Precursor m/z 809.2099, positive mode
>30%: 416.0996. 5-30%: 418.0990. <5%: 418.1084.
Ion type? [2M+Na]+
Neutral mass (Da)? 393.1107
Molecular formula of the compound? C16H19N5O5S
Which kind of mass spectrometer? Bruker timsTOF Pro 2
Which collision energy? 20/40/60 eV combined
Collision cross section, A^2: 263.9
